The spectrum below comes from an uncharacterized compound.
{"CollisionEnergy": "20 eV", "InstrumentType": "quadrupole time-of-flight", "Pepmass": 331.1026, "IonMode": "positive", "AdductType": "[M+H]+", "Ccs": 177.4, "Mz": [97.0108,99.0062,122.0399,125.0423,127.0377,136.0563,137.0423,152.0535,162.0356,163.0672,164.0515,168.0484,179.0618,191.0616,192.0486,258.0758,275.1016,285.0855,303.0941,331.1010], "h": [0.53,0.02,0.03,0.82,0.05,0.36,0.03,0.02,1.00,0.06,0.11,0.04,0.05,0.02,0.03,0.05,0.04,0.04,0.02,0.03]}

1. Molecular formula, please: C16H15FN4OS
2. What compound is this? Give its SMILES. CC(CNC(=O)c1cn(-c2ccc(F)cc2)nn1)c1ccsc1
3. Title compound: 1-(4-fluorophenyl)-N-[2-(thiophen-3-yl)propyl]-1H-1,2,3-triazole-4-carboxamide
